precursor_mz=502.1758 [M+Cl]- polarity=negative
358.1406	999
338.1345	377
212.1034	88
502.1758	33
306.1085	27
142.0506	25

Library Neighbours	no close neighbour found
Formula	C22H30FN3O7
Class	Hybrid peptides
Smiles	COC(=O)CC(NC(=O)C(C)NC(=O)C(NC(=O)OCc1ccccc1)C(C)C)C(=O)CF
Instrument	Orbitrap ID-X
Collision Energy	NCE 20%
